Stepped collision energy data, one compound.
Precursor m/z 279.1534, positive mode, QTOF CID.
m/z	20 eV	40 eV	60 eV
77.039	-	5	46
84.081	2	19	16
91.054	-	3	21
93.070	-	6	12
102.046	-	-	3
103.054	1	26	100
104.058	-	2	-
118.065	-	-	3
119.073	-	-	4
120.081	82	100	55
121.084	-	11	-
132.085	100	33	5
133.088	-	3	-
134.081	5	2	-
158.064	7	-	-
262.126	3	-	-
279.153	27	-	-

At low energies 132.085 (C6H14NS+) dominates the spectrum; 103.054 (C8H7+) does so at high energies.
Which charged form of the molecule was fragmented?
[M+H]+
Chemical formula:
C15H22N2OS
Top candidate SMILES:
CSCC1CCN(C(=O)C(N)Cc2ccccc2)C1
